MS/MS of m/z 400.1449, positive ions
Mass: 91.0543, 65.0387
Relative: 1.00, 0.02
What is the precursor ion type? [M+H]+. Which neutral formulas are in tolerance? C19H21N5O3S (+2.8 ppm), C18H23ClFN3O4 (+3.8 ppm), C14H25ClF2N5O2P (-6.6 ppm); 133 CHNOPSFCl formulas within 10 ppm. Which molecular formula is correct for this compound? C19H21N5O3S. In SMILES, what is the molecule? CC(NS(=O)(=O)c1ccc(OCc2ccccc2)cc1)c1nnnn1C1CC1. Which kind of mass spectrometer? Bruker timsTOF Pro 2. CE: 60 eV. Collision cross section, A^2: 200.0.
